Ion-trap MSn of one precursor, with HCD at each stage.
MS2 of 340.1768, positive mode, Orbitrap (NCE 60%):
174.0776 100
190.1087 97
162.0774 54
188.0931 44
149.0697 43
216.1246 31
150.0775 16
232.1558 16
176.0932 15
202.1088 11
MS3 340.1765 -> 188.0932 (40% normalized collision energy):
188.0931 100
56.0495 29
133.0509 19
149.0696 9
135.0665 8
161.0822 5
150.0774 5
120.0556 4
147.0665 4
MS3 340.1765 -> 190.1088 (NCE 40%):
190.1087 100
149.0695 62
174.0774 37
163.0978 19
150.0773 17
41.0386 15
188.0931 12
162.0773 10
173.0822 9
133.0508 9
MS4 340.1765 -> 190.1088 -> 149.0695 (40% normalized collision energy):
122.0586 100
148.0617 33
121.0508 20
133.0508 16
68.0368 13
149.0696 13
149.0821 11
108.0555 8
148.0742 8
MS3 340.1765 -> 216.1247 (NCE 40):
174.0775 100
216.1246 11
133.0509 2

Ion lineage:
C18H22N5O2+ -(C9H12O2)-> C9H10N5+
C18H22N5O2+ -(C9H10O2)-> C9H12N5+ -(C3H5)-> C6H7N5+
C18H22N5O2+ -(C7H8O2)-> C11H14N5+
What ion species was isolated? [M+H]+. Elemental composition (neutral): C18H21N5O2. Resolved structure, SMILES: CCCN(CC1COc2ccccc2O1)c1ncnc2c1ncn2C.
